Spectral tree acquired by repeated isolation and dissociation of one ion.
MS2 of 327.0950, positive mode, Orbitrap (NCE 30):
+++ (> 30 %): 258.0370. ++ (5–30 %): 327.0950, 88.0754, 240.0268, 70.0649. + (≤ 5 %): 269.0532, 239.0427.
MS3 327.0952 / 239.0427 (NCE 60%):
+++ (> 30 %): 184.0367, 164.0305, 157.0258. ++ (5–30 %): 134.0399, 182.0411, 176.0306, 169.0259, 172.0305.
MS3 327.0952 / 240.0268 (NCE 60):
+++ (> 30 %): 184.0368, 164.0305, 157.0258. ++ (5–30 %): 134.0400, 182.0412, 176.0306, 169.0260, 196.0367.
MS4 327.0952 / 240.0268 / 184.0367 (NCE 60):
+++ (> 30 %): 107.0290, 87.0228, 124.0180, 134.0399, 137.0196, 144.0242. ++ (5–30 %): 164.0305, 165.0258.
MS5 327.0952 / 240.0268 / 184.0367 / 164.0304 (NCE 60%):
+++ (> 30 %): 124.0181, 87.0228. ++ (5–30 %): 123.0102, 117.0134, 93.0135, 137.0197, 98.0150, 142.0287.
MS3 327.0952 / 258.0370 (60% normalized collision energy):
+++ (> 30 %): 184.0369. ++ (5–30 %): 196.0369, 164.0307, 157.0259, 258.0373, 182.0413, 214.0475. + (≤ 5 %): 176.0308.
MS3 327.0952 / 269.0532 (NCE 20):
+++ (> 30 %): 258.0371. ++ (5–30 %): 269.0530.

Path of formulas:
C15H14F3N2O3+, minus C4H8O2 gives C11H6F3N2O+
C15H14F3N2O3+, minus C4H9NO gives C11H5F3NO2+, minus C2O2 gives C9H5F3N+, minus FH gives C9H4F2N+
C15H14F3N2O3+, minus C3H6O gives C12H8F3N2O2+
{"adduct": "[M+H]+", "formula": "C15H13F3N2O3", "smiles": "CC1(O)CN(C(=O)c2cc3ccc(C(F)(F)F)cc3[nH]c2=O)C1"}
